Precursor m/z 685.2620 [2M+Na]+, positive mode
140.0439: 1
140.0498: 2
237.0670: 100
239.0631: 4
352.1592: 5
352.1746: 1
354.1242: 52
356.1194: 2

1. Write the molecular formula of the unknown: C17H21N3O2S
2. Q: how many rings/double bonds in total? 9
3. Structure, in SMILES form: Cc1ccccc1-c1nnc(SCC(=O)N2CCC(C)CC2)o1
4. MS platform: Bruker timsTOF Pro 2
5. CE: 60 eV
6. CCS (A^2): 257.6
